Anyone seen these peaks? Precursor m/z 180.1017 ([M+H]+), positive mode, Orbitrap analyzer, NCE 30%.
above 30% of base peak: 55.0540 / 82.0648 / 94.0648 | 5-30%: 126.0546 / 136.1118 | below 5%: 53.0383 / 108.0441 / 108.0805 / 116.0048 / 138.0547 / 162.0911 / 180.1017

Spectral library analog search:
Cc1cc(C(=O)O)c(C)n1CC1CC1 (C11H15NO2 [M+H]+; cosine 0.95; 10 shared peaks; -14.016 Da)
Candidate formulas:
C10H13NO2 (-1.1 ppm), C5H14ClN5 (+3.6 ppm)
What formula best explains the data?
C10H13NO2
Neutral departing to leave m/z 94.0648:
C4H6O2
Moieties:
carboxylic acid
Enter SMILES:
Cc1c(C(=O)O)ccn1CC1CC1
